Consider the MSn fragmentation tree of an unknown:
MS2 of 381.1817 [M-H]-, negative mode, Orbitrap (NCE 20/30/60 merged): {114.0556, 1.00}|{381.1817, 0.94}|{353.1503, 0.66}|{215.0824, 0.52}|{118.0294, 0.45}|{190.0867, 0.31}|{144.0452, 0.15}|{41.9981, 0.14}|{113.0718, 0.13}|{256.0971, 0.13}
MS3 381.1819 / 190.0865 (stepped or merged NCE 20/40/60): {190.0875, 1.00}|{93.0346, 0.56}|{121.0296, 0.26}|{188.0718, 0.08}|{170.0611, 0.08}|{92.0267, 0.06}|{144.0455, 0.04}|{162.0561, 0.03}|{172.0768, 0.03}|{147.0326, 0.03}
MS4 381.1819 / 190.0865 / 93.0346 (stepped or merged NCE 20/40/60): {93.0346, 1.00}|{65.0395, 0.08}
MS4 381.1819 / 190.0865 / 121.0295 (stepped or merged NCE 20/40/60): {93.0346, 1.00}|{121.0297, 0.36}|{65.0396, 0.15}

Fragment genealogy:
C22H25N2O4-, minus C11H13NO2 gives C11H12NO2-, minus C5H7NO gives C6H5O-
C22H25N2O4-, minus C11H13NO2 gives C11H12NO2-, minus C4H7N gives C7H5O2-
Formula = C22H26N2O4
Smiles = C1CCN(C(=O)c2ccccc2OCC)C1C(=O)NCCc1ccc(O)cc1
